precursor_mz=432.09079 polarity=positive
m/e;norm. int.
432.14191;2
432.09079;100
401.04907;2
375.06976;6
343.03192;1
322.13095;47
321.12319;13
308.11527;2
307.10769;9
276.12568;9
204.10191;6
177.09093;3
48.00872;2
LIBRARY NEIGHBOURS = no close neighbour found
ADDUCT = [M+H]+
FORMULA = C20H22BrN3O3
FRAGMENTS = 322.13095 C19H18N2O3+; 321.12319 C19H17N2O3+; 307.10769 C18H15N2O3+
SMILES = CNC(=O)N1N=C(c2ccc(Br)cc2)c2cc(OC)c(OC)cc2CC1C
NAME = (R)-1-(4-Bromophenyl)-7,8-dimethoxy-N,4-dimethyl-4,5-dihydro-3H-benzo[d][1,2]diazepine-3-carboxamide
INSTRUMENT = Orbitrap ID-X
COLLISION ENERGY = NCE 20%
